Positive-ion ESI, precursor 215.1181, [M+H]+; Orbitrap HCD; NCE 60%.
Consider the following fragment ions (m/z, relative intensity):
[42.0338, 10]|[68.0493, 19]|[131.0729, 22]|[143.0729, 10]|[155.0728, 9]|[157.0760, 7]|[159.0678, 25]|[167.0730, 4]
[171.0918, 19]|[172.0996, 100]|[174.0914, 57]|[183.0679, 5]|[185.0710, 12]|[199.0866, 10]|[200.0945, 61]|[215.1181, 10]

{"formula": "C13H14N2O", "smiles": "COc1ccc2c3c([nH]c2c1)C(C)=NCC3", "name": "harmaline"}
